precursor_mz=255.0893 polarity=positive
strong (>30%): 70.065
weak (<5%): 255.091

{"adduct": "[M+H]+", "formula": "C12H15ClN2O2", "precursor_ion": "C12H16ClN2O2+", "smiles": "COc1ccc(Cl)cc1NC(=O)C1CCCN1", "instrument": "Orbitrap ID-X", "collision_energy": "merged NCE 20/30/60"}
